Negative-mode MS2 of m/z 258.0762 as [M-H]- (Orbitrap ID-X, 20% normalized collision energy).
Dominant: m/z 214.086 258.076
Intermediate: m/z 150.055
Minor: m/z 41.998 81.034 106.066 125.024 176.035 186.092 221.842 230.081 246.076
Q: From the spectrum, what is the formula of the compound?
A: C14H13NO4
Q: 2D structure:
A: Cc1cc(NC(=O)c2ccoc2C)ccc1C(=O)O
